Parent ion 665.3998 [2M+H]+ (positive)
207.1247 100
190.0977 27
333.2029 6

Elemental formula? C16H24N6O2
Structural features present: amide, tertiary amine, piperidine, pyrazole
Structure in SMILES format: CC(C)(C)c1nnc(CN2CCCC(c3cc(C(N)=O)[nH]n3)C2)o1
MS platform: Bruker timsTOF Pro 2
Which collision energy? 60 eV
Collision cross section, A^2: 251.7
